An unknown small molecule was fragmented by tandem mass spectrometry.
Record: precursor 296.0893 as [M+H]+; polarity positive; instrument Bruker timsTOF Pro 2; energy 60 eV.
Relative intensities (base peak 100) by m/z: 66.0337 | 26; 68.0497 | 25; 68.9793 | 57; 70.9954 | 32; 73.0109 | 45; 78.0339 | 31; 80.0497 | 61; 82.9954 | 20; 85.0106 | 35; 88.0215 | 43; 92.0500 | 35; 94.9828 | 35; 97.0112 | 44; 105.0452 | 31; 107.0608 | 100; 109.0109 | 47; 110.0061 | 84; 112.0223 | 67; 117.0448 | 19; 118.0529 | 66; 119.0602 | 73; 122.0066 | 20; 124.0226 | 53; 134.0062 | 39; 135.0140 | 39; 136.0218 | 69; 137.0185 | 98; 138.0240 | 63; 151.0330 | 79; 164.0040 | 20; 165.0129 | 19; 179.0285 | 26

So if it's [M+H]+, the molecule itself is 296.0893 - 1.0073 = 295.0820 Da.
Of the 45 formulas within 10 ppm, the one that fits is C13H17N3OS2 (+2.4 ppm, RDBE 7).
Can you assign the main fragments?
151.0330 C7H7N2S+, loss of C6H11NOS
138.0240 C6H6N2S+, loss of C7H12NOS
136.0218 C7H6NS+, loss of C6H12N2OS
112.0223 C5H6NS+, loss of C8H12N2OS
110.0061 C5H4NS+, loss of C8H14N2OS
Cleaved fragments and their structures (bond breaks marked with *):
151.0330 *c1cc2c(C)nn(C)c2s1
Pretty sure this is O=C(c1cc2c(C)nn(C)c2s1)N1CCCSCC1 - formula checks out as C13H17N3OS2.
